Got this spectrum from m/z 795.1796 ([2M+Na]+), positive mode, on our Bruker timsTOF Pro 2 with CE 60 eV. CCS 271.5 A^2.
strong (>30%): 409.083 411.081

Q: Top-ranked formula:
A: C19H16ClFN4O2
